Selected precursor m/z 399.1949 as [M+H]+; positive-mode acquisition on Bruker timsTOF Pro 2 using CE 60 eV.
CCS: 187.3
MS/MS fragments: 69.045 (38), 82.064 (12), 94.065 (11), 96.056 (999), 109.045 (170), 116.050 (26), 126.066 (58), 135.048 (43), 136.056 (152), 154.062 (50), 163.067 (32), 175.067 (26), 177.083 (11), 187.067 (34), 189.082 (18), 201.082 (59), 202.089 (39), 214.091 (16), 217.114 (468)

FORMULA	C20H23FN6O2
SMILES	Cn1cnnc1COCC(=O)N1CC(C)(C)C1c1nccn1-c1cccc(F)c1
